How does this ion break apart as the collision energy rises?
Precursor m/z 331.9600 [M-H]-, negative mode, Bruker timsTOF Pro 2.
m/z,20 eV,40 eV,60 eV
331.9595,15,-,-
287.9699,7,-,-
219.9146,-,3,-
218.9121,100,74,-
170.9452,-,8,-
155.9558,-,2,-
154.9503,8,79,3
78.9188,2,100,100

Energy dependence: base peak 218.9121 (C6H4BrO2S-) at low CE -> 78.9188 (Br-) at high CE.
Formula	C11H12BrNO4S
Smiles	O=C(O)c1ccc(S(=O)(=O)N2CCCC2)c(Br)c1
